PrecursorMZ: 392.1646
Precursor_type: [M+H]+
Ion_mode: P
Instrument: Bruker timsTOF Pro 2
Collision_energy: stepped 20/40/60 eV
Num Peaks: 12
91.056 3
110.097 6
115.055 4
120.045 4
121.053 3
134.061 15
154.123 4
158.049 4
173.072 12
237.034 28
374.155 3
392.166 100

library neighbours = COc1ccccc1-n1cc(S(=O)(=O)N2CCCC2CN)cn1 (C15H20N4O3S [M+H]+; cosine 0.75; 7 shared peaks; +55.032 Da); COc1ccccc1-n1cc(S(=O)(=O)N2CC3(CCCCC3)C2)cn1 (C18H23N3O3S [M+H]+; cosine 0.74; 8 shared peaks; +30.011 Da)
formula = C19H25N3O4S
precursor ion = C19H26N3O4S+
fragments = 374.155 C19H24N3O3S+, 173.072 C10H9N2O+, 154.123 C9H16NO+, 110.097 C7H12N+, 91.056 C7H7+
rdbe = 9
smiles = COc1ccccc1-n1cc(S(=O)(=O)N2CCCC3(CCOCC3)C2)cn1
name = 2-{[1-(2-methoxyphenyl)-1H-pyrazol-4-yl]sulfonyl}-9-oxa-2-azaspiro[5.5]undecane
